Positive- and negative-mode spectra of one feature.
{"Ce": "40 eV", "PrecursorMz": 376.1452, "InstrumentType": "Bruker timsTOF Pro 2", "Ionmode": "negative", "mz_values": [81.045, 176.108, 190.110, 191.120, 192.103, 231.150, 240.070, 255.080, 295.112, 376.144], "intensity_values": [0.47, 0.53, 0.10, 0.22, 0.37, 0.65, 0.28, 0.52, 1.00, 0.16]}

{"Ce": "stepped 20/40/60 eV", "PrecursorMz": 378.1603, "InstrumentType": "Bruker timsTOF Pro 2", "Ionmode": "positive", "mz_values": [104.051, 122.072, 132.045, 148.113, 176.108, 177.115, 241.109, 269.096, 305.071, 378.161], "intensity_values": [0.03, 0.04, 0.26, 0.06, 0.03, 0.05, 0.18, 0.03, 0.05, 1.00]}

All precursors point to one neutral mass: 377.1525 from 376.1452 as [M-H]-, 377.1530 from 378.1603 as [M+H]+.
FORMULA	C17H23N5O3S
FRAGMENTS	from the [M-H]- precursor, 255.080 C11H15N2O3S-, 240.070 C11H14NO3S-, 176.108 C11H14NO-
SMILES	c1cc(S(=O)(=O)NCc2nncn2C2CC2)ccc1C(=O)N(CC)CC
